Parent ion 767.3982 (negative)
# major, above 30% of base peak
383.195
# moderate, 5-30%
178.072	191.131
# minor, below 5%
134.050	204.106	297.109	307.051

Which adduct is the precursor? [2M-H]-. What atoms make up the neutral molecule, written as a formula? C18H24N8O2. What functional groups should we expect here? amide; pyrazole. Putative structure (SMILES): CC(C)Cn1nnc2c1CC(c1nc(CC(=O)Nc3ccn(C)n3)no1)CC2. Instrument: Bruker timsTOF Pro 2. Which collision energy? 20/40/60 eV combined. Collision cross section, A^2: 258.7.
